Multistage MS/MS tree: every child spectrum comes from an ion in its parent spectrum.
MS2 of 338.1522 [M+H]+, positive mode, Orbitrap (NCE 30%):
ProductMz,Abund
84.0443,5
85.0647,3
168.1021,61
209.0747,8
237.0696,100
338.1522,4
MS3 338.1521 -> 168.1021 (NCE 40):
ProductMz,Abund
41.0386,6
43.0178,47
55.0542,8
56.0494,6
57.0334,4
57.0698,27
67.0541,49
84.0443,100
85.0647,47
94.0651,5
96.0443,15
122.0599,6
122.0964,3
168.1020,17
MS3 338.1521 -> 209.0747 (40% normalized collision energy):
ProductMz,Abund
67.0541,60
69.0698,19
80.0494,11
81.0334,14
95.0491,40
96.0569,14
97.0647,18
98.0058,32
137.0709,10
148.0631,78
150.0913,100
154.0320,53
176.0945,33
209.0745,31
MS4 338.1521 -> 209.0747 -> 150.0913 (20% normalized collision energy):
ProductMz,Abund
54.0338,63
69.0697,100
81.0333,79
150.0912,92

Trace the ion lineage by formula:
C16H24N3O3S+ -(C7H10N2OS)-> C9H14NO2+
C16H24N3O3S+ -(C6H11NO2)-> C10H13N2OS+ -(CHNS)-> C9H12NO+
Molecular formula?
C16H23N3O3S
Putative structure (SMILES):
N(CC1CCCO1)C(=O)CC1CSc2nc(C(C)C)cc(=O)n21
